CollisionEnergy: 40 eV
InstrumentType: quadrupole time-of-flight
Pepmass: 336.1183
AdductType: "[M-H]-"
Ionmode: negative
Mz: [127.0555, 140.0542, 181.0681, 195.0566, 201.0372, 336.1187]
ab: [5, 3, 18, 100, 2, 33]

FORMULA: C19H19N3OS
SMILES: O=C(Nc1nc(C2CCNCC2)cs1)c1cccc2ccccc12
NAME: N-[4-(piperidin-4-yl)-1,3-thiazol-2-yl]naphthalene-1-carboxamide
